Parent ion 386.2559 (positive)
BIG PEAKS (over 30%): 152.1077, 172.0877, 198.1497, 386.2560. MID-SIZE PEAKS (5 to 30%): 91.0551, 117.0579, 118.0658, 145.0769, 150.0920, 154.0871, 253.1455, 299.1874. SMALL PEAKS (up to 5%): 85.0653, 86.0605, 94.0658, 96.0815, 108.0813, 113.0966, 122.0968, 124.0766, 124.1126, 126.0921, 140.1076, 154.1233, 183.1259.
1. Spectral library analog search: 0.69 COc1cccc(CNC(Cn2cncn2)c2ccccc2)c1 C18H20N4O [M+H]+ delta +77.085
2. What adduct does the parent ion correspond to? [M+H]+
3. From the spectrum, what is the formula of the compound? C21H31N5O2
4. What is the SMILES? CCOC1CC(CNCc2ccc(-n3cncn3)c(C)c2)(N2CCOCC2)C1
5. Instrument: Bruker timsTOF Pro 2
6. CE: 20/40/60 eV combined
7. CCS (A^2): 194.3
